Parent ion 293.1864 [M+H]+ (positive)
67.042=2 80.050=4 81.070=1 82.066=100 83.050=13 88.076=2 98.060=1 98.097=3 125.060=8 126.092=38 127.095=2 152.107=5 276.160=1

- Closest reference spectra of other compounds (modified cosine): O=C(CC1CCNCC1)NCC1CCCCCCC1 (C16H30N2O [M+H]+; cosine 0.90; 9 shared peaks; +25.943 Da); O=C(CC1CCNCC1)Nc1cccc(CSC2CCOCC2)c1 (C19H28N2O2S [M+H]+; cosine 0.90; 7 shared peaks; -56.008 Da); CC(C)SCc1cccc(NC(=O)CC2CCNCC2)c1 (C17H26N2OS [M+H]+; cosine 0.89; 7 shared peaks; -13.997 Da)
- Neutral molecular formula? C16H24N2O3
- Give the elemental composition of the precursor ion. C16H25N2O3+
- Which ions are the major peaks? 152.107 C9H14NO+; 126.092 C7H12NO+; 125.060 C7H9O2+; 98.097 C6H12N+; 83.050 C5H7O+; 82.066 C5H8N+; 80.050 C5H6N+
- What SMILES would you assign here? N(CCOc1cccc(OC)c1)C(=O)CC1CCNCC1
- Which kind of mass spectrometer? Bruker timsTOF Pro 2
- Which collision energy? 40 eV
- CCS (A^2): 167.1
